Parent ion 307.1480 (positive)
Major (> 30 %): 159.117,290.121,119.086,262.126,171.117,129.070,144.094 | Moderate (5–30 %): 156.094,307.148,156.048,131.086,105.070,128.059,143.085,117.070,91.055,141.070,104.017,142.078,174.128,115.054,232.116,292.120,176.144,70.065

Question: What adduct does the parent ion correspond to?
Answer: [M+H]+
Question: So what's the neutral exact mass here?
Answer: 306.1402
Question: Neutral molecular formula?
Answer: C16H22N2O2S
Question: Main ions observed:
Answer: 290.121 C16H20NO2S+, 262.126 C15H20NOS+, 159.117 C12H15+, 129.070 C10H9+, 119.086 C9H11+
Question: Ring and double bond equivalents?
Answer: 7
Question: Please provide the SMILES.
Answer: Cc1ccc(C2CCCN2C(=O)CSCC(N)=O)cc1C
Question: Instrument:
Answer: Bruker timsTOF Pro 2
Question: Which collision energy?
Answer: 20/40/60 eV combined
Question: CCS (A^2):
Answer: 173.4
